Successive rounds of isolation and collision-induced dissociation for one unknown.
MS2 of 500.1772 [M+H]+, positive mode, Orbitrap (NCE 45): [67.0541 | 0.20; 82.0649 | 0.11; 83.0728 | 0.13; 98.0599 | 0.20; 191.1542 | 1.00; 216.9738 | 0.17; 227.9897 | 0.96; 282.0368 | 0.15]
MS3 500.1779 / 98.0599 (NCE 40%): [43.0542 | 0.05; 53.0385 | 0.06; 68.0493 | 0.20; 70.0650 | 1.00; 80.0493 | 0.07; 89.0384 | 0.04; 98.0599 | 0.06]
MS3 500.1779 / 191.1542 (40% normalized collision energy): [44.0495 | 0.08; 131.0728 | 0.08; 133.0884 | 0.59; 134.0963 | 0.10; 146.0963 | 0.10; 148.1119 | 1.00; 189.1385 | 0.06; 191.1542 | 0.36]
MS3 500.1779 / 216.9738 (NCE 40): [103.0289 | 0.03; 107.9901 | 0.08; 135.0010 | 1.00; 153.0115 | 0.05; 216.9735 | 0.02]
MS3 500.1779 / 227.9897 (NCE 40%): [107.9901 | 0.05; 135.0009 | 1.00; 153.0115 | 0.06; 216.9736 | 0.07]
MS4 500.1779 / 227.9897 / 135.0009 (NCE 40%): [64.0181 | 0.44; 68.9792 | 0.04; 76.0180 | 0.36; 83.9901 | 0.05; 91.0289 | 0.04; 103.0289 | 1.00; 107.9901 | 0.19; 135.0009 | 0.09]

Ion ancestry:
C24H30N5O3S2+, minus C19H22N4O2S2 gives C5H8NO+
C24H30N5O3S2+, minus C12H11N3O3S2 gives C12H19N2+
C24H30N5O3S2+, minus C17H24N2O gives C7H6N3O2S2+, minus CH3NO2S gives C6H3N2S+
{"formula": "C24H29N5O3S2", "smiles": "Cc1cccc(N2CCN(C(=O)C3CCN(S(=O)(=O)c4cccc5nsnc45)CC3)CC2)c1C", "name": "4-({4-[4-(2,3-DIMETHYLPHENYL)PIPERAZINE-1-CARBONYL]PIPERIDIN-1-YL}SULFONYL)-2,1,3-BENZOTHIADIAZOLE"}
